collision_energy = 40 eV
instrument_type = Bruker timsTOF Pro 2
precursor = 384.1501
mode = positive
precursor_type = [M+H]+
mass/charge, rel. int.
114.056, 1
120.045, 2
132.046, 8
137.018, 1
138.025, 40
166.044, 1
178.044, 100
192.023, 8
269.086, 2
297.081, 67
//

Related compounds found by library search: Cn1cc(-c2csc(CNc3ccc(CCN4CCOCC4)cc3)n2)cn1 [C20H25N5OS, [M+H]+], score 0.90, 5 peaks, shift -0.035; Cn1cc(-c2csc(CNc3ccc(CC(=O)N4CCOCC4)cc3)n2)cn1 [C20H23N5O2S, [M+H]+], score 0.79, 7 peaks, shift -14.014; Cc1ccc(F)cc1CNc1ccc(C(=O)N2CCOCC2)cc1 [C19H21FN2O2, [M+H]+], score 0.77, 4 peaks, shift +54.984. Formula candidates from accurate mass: C10H23FN9O2PS (+2.9 ppm), C19H21N5O2S (+3.2 ppm), C16H17N9O3 (-6.8 ppm), C20H24ClF2NO2 (-9.2 ppm); 102 CHNOPSFCl formulas within 10 ppm. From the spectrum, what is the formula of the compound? C19H21N5O2S. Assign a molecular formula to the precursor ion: C19H22N5O2S+. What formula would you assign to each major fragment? 297.081 C15H13N4OS+; 178.044 C8H8N3S+; 132.046 C8H6NO+. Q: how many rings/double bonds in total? 12. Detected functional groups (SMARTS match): amide; aniline nitrogen; benzene ring; morpholine; pyrazole; thiazole. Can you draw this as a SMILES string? Cn1cc(-c2csc(CNc3ccc(C(=O)N4CCOCC4)cc3)n2)cn1.
